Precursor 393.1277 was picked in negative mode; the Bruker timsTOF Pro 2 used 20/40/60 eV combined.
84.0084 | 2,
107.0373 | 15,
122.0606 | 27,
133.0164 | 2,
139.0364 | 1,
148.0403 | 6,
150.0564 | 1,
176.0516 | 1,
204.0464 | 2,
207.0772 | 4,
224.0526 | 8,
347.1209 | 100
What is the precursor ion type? [M+HCOO]-
Possible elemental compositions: C18H18F2N2O3 (+2.7 ppm), C14H25N2O4PS (+6.4 ppm), C13H17ClN10 (-9.0 ppm); 84 CHNOPSFCl formulas within 10 ppm
Give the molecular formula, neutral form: C18H18F2N2O3
Top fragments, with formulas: 347.1209 C18H17F2N2O3-; 224.0526 C11H8F2NO2-; 148.0403 C8H6NO2-; 122.0606 C7H8NO-; 107.0373 C6H5NO-
Structural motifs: amide; alcohol; methoxy; benzene ring; pyridine; pyrrolidine; aryl fluoride
Give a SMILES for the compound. COc1ccc(CC(=O)N2CC(O)CC2c2ccc(F)c(F)c2)nc1
